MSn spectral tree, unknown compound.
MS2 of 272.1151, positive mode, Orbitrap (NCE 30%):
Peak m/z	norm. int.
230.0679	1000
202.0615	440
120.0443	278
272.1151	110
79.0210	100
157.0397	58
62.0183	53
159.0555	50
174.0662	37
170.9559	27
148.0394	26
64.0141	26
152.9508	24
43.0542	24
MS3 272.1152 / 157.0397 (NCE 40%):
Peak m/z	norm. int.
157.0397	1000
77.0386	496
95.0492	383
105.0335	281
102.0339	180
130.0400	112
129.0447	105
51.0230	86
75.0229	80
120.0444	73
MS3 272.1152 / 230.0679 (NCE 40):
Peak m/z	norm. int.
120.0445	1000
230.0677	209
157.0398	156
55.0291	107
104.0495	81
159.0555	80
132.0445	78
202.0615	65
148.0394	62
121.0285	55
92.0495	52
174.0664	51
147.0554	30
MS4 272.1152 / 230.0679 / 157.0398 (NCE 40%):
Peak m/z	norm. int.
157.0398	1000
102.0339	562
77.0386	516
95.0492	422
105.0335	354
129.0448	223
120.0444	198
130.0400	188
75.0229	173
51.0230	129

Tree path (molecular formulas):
C13H14N5O2+, minus C3H6 gives C10H8N5O2+
What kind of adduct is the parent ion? [M+H]+. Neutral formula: C13H13N5O2. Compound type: Triazolopyrimidines. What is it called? Zaprinast. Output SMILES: n1c(-c2ccccc2OCCC)nc(=O)c2n[nH][nH]c1-2.
